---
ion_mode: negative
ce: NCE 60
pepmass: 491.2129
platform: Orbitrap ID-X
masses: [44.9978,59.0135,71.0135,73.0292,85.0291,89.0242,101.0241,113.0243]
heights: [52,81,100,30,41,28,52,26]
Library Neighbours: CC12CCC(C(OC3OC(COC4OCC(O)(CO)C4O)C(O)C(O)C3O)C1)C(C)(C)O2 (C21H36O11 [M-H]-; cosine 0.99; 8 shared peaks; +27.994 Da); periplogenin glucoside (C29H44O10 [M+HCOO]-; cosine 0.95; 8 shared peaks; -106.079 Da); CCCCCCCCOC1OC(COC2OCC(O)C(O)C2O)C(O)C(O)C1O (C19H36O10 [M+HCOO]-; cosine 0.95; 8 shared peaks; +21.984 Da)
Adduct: [M+HCOO]-
Neutral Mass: 446.2152
Formula: C21H34O10
Diagnostic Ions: 113.0243 = hexuronic-acid or hexose ring fragment; 59.0135 = acetate or sugar cross-ring ion
Smiles: CC1(C)C2CC=C(COC3OC(COC4OCC(O)C(O)C4O)C(O)C(O)C3O)C1C2
Name: [(1S,5R)-6,6-Dimethylbicyclo[3.1.1]hept-2-en-2-yl]methyl 6-O-alpha-L-arabinopyranosyl-beta-D-glucopyranoside
Main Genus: Rhodiola
